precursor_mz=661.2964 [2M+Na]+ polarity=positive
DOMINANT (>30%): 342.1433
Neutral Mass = 319.1532
Formula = C16H21N3O4
Fragments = 342.1433 C16H21N3NaO4+
Instrument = Bruker timsTOF Pro 2
Collision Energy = 40 eV
Ccs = 236.2
